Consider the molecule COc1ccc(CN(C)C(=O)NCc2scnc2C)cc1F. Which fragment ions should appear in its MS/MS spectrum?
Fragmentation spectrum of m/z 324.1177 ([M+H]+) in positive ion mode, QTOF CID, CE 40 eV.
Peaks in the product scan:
M/Z;Relative;ion
155.028;1000;C6H7N2OS+
139.056;266;C8H8FO+
113.030;102;C5H7NS+
112.022;47;C5H6NS+
157.024;47;
100.022;24;C4H6NS+
Ion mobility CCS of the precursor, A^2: 169.4
